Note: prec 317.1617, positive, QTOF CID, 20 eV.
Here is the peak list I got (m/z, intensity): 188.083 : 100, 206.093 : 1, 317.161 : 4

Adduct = [M+H]+
Neutral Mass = 316.1535
Formula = C16H20N4O3
Fragments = 188.083 C10H10N3O+
Smiles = Cc1cc(C)n2nc(C)c(C(=O)N3CCC(C)(C(=O)O)C3)c2n1
